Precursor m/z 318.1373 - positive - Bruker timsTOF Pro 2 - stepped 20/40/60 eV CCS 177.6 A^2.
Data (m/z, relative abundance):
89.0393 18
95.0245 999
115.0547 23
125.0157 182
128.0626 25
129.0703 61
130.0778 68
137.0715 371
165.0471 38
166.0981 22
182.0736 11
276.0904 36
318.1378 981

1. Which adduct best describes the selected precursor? [M+H]+
2. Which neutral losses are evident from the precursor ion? C3H6 (propene) to 276.0904
3. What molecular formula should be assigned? C17H20ClN3O
4. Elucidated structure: CC(C)n1cc(C(=O)N2CC(Cc3ccccc3Cl)C2)cn1
